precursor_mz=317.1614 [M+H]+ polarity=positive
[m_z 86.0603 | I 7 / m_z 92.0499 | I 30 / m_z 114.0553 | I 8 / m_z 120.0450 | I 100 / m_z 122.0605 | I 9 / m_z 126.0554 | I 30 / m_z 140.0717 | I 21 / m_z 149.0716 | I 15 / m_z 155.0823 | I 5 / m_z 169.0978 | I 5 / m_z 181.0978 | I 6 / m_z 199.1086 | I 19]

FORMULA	C16H20N4O3
FRAGMENTS	149.0716 C8H9N2O+, 140.0717 C7H10NO2+, 126.0554 C6H8NO2+, 122.0605 C7H8NO+, 120.0450 C7H6NO+, 114.0553 C5H8NO2+, 92.0499 C6H6N+, 86.0603 C4H8NO+
SMILES	CNC(=O)C1CC(=O)N(C2CN(C(=O)c3cnccc3C)C2)C1
NAME	N-methyl-1-[1-(4-methylpyridine-3-carbonyl)azetidin-3-yl]-5-oxopyrrolidine-3-carboxamide
INSTRUMENT	Bruker timsTOF Pro 2
COLLISION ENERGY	40 eV
CCS	177.4
